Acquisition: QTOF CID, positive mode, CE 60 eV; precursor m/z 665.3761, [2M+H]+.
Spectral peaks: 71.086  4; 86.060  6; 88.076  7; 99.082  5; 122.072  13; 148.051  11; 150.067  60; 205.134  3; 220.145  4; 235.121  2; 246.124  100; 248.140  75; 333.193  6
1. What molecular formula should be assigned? C17H24N4O3
2. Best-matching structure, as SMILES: CCC(C)Cc1nc(-c2cc(CN3CCOCC3)c[nH]c2=O)no1
3. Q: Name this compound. 3-[5-(2-methylbutyl)-1,2,4-oxadiazol-3-yl]-5-[(morpholin-4-yl)methyl]-1,2-dihydropyridin-2-one
